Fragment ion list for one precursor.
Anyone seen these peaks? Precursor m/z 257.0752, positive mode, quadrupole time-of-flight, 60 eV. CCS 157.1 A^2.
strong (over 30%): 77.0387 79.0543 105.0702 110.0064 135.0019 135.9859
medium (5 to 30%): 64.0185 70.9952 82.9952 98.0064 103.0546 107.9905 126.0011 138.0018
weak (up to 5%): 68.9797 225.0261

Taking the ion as [M+H]+, the neutral mass is 257.0752 - 1.0073 = 256.0679 Da.
Formula: C14H12N2OS, +3.5 ppm, RDBE 10 (one of 27 candidates at 10 ppm).
Product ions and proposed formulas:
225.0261 C13H7NOS+, loss of CH6N
135.9859 C6H2NOS+, loss of C8H11N
135.0019 C6H3N2S+, loss of C8H10O
105.0702 C8H9+, loss of C6H4N2OS
103.0546 C8H7+, loss of C6H6N2OS
79.0543 C6H7+, loss of C8H6N2OS
77.0387 C6H5+, loss of C8H8N2OS; phenyl
Cleavage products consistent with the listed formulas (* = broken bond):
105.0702 *Cc1cccc(C)c1
103.0546 *Cc1cccc(C)c1
79.0543 *c1cccc(*)c1
77.0387 *c1cccc(*)c1
Top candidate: 2-[(3-methylphenyl)methyl]-3H,4H-thieno[3,2-d]pyrimidin-4-one, C14H12N2OS, SMILES c1cc2nc(Cc3cccc(C)c3)[nH]c(=O)c2s1
